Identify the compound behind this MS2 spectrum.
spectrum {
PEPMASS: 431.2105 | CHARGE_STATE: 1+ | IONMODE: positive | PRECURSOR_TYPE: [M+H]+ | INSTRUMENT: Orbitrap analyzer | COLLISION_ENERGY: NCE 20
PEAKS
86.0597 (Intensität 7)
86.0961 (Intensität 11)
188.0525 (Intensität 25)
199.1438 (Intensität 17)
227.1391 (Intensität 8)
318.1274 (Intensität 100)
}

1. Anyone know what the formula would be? C22H30N4O3S
2. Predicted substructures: amide, alcohol, primary amine, benzene ring, pyrrolidine, thiazole
3. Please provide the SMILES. Cc1ncsc1-c1ccc(CNC(=O)C2CC(O)CN2C(=O)C(N)C(C)(C)C)cc1
